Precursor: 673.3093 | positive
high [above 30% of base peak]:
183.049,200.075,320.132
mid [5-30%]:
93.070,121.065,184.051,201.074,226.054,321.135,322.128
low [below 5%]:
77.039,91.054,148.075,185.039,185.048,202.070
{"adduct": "[2M+H]+", "formula": "C17H24N2O3S", "fragments": "320.132 C17H22NO3S+, 200.075 C9H14NO2S+, 183.049 C9H11O2S+", "smiles": "CS(=O)(=O)c1ccccc1CCNC(=O)C1CC2CC(N)C2C1", "instrument": "Bruker timsTOF Pro 2", "collision_energy": "60 eV", "ccs": "251.3"}
